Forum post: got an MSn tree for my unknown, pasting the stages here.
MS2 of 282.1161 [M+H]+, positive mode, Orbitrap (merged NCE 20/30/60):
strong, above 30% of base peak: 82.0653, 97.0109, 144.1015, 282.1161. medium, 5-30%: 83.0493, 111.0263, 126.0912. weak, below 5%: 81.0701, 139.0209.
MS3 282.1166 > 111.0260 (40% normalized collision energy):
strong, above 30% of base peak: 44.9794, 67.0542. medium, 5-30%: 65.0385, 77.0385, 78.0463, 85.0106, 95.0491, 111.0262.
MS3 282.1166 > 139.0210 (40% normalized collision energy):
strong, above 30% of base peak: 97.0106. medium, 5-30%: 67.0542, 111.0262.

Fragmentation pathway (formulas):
C14H20NO3S+ -(C8H13NO3)-> C6H7S+
C14H20NO3S+ -(C7H13NO2)-> C7H7OS+
FORMULA: C14H19NO3S
SMILES: O=C(O)CC1CCN(C(=O)CCc2ccsc2)CC1
